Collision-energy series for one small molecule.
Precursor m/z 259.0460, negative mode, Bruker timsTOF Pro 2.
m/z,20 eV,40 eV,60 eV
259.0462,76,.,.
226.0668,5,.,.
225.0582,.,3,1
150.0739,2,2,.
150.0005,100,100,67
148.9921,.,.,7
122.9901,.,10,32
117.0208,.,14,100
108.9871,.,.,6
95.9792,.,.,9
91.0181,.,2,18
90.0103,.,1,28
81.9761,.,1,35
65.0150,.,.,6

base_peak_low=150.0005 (C5H2N4S-); base_peak_high=117.0208 (C5HN4-)
1. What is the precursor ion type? [M-H]-
2. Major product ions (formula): 150.0005 C5H2N4S-, 117.0208 C5HN4-
3. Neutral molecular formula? C12H9FN4S
4. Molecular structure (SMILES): Fc1cccc(CSc2ncnc3[nH]cnc23)c1
5. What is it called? 6-{[(3-fluorophenyl)methyl]sulfanyl}-9H-purine
